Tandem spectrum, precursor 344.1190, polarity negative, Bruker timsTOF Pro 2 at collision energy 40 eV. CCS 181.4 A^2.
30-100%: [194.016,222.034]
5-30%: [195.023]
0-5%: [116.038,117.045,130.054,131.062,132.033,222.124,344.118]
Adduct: [M-H]-
Precursor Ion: C16H18N5O2S-
Formula: C16H19N5O2S
Groups: tertiary amine; sulfonamide; benzene ring; pyrazole
Smiles: S1(=O)(=O)NC(CN2CC(n3nc(C)cc3C)C2)=Nc2ccccc21
Name: 3-{[3-(3,5-dimethyl-1H-pyrazol-1-yl)azetidin-1-yl]methyl}-2H-1lambda6,2,4-benzothiadiazine-1,1-dione
